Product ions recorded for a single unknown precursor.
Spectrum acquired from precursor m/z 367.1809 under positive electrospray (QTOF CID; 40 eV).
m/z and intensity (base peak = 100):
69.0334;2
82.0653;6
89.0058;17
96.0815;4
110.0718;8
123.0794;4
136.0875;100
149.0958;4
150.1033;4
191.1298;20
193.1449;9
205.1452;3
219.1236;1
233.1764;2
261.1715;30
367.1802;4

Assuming [M+H]+, subtracting the adduct gives 367.1809 - 1.0073 = 366.1736 Da for the neutral.
Taking C17H26N4O3S from the 60 candidates at 10 ppm (+2.9 ppm error, RDBE 7).
Fragment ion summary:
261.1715 C14H21N4O+, loss of C3H6O2S
193.1449 C10H17N4+, loss of C7H10O3S
191.1298 C10H15N4+, loss of C7H12O3S
150.1033 C8H12N3+, loss of C9H15NO3S
136.0875 C7H10N3+, loss of C10H17NO3S
110.0718 C5H8N3+, loss of C12H19NO3S
96.0815 C6H10N+, loss of C11H17N3O3S
89.0058 C3H5OS+, loss of C14H22N4O2
82.0653 C5H8N+, loss of C12H19N3O3S
The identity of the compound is CC(C)(C(=O)N1CCC(c2nncn2C2CC2)CC1)S(=O)(=O)C1CC1, formula C17H26N4O3S.
